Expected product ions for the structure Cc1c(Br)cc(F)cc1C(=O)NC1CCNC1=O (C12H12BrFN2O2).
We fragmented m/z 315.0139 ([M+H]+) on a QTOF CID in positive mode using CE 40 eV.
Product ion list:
<mz>84.0443 107.0302 108.0373 186.9560 213.9674 214.9510</mz>
<ab>2.4 3.9 15.0 92.2 3.2 100.0</ab>
<ann>"C4H6NO+" "C7H4F+" "C7H5F+" "C7H5BrF+" "C8H6BrFN+" "C8H5BrFO+"</ann>
